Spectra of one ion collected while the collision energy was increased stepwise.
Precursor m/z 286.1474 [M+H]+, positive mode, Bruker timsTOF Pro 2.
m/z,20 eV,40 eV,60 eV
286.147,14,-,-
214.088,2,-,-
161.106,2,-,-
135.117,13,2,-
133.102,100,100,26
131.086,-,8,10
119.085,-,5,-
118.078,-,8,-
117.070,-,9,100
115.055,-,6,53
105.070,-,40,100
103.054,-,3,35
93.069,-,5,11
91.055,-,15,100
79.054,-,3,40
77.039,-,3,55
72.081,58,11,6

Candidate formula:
C14H23NO3S
Molecular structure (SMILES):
CCC(CO)NS(=O)(=O)c1c(C)c(C)cc(C)c1C
